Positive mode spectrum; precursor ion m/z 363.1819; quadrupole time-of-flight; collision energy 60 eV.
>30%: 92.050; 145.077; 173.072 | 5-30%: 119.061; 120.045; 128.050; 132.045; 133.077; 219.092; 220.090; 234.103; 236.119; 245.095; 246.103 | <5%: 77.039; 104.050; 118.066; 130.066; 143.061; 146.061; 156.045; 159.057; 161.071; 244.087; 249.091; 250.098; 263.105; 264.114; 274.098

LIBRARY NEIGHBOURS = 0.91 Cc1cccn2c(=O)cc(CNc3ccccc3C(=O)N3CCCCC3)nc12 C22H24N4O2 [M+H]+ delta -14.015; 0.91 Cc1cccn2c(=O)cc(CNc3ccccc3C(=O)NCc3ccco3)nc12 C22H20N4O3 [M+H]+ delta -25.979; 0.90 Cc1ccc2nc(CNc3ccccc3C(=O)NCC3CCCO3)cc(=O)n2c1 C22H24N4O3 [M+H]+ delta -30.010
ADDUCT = [M+H]+
NEUTRAL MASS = 362.1743
CANDIDATE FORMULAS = C21H22N4O2 (+1.0 ppm), C11H28FN4O6P (+4.3 ppm), C15H24F2N4O4 (-5.4 ppm), C18H32ClO3P (-8.7 ppm); 67 CHNOPSFCl formulas within 10 ppm
FORMULA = C21H22N4O2
FRAGMENTS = 246.103 C16H12N3+; 173.072 C10H9N2O+; 145.077 C9H9N2+; 119.061 C7H7N2+; 92.050 C6H6N+
SMILES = Cc1cccn2c(=O)cc(CNc3ccccc3C(=O)N3CCCC3)nc12
NAME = 9-methyl-2-({[2-(pyrrolidine-1-carbonyl)phenyl]amino}methyl)-4H-pyrido[1,2-a]pyrimidin-4-one
